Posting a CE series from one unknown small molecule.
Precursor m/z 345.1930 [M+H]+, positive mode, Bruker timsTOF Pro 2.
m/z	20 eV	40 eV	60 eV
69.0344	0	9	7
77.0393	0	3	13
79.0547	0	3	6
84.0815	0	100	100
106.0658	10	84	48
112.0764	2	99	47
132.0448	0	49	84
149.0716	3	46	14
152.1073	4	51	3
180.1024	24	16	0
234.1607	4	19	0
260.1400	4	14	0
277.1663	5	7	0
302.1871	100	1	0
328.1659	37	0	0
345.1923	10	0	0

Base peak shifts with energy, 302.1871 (C17H24N3O2+) first, then 84.0815 (C5H10N+) at the top of the ramp.
Neutral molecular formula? C18H24N4O3. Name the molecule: N-{[3-(carbamoylamino)phenyl]methyl}-1-cyclopropanecarbonylpiperidine-3-carboxamide. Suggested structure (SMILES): NC(=O)Nc1cccc(CNC(=O)C2CCCN(C(=O)C3CC3)C2)c1.
